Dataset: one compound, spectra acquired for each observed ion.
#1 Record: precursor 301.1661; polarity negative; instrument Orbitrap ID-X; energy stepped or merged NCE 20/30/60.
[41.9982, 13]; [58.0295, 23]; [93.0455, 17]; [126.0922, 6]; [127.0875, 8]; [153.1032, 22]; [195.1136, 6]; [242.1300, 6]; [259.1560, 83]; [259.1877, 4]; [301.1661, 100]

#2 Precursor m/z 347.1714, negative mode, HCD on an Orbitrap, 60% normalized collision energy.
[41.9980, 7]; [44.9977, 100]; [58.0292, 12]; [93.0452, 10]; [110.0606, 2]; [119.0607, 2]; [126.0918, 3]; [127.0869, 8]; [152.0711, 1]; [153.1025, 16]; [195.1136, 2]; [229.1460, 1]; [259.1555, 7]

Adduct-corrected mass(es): 302.1734 from 301.1661 as [M-H]-; 302.1732 from 347.1714 as [M+HCOO]-.
- Determine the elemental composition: C16H22N4O2
- Assigned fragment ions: from the [M+HCOO]- precursor, 259.1555 C14H19N4O-; 153.1025 C8H13N2O-; 127.0869 C6H11N2O-; 93.0452 C5H5N2-; 58.0292 C2H4NO-
- Canonical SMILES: CC(=O)N1CCC(C(=O)NC2CN(c3ccccn3)C2)CC1
